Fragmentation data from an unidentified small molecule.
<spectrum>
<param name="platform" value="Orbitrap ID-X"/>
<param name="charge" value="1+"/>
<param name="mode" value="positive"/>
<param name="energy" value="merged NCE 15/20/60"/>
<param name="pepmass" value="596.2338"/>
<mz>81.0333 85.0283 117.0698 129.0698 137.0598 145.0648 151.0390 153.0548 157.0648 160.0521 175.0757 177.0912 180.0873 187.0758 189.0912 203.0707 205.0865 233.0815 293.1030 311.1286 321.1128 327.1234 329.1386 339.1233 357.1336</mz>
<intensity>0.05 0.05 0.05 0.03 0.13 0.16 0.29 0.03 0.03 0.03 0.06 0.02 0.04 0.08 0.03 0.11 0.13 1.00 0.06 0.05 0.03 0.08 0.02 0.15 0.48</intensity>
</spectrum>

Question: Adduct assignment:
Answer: [M+NH4]+
Question: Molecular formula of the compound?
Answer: C28H34O13
Question: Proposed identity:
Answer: 8-Hydroxypinoresinol-acetat
Question: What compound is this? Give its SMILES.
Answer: C1(O)C(Oc2ccc(C3OCC4C(c5ccc(O)c(OC)c5)OCC34OC(C)=O)cc2OC)OC(CO)C(O)C1O
